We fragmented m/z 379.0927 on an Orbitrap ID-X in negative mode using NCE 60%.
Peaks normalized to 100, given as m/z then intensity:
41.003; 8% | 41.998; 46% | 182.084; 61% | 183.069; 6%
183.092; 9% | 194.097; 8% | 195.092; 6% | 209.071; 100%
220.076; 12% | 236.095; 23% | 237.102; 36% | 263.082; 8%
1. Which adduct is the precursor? [M-H]-
2. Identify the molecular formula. C20H16N2O6
3. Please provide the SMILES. O=C(O)C=CC(=O)Nc1ccc(-c2ccc(NC(=O)C=CC(=O)O)cc2)cc1
